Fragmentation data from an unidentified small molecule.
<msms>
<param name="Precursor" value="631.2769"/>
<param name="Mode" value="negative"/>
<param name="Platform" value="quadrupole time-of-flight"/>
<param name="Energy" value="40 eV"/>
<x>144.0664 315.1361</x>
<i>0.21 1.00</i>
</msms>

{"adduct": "[2M-H]-", "fragments": "315.1361 C17H19N2O4-; 144.0664 C6H10NO3-", "formula": "C17H20N2O4", "smiles": "Cc1cc2ccccc2n1CC(=O)N1CCC(O)(C(=O)O)CC1"}
